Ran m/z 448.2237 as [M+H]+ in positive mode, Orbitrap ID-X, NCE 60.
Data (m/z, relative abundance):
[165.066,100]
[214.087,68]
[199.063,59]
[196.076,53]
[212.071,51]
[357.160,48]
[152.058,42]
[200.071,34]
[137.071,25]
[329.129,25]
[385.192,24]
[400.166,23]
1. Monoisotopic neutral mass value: 447.2158
2. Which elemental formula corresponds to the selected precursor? C26H30N3O4+
3. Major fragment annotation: 357.160 C23H21N2O2+, 214.087 C13H12NO2+, 212.071 C13H10NO2+, 200.071 C12H10NO2+, 199.063 C12H9NO2+, 196.076 C13H10NO+, 165.066 C8H9N2O2+, 152.058 C7H8N2O2+
4. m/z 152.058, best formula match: C7H8N2O2+
5. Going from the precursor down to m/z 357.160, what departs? C3H9NO2
6. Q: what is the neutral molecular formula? C26H29N3O4
7. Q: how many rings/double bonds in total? 14
8. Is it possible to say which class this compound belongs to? Organoheterocyclic compounds > Benzopyrans > 1-benzopyrans
9. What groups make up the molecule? lactam; alcohol; benzene ring; piperazine; pyrrolidine
10. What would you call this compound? Taichunamide H
11. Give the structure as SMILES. c12ccc3c(c1N=C1C2(O)CC24NC(=O)C5(CCCN5C2=O)CC4C1(C)C)C=CC(C)(C)O3
